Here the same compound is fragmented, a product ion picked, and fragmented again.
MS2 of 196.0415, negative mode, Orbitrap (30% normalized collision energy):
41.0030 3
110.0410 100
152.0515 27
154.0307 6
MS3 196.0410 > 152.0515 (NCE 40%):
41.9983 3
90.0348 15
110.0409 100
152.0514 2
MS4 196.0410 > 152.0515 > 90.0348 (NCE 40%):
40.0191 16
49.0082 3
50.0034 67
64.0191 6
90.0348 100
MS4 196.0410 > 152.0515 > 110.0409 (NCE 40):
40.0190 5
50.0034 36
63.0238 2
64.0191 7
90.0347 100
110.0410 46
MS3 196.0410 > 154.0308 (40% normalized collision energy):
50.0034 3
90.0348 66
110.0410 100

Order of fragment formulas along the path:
C9H7FNO3- -(CO2)-> C8H7FNO- -(C2H3FO)-> C6H4N-
C9H7FNO3- -(CO2)-> C8H7FNO- -(C2H2O)-> C6H5FN-
C9H7FNO3- -(C2H2O)-> C7H5FNO2-
{"adduct": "[M-H]-", "formula": "C9H8FNO3", "name": "2-Acetamido-4-fluorobenzoic acid", "smiles": "CC(=O)Nc1cc(F)ccc1C(=O)O"}
